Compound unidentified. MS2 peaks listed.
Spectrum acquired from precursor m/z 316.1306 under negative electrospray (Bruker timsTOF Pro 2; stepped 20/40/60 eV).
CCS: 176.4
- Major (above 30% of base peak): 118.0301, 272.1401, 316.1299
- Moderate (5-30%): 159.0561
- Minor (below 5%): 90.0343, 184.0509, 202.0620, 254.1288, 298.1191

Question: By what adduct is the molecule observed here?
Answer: [M-H]-
Question: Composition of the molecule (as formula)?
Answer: C16H19N3O4
Question: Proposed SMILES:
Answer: CCC(C)C(NC(=O)c1cc(-c2ccccc2O)[nH]n1)C(=O)O
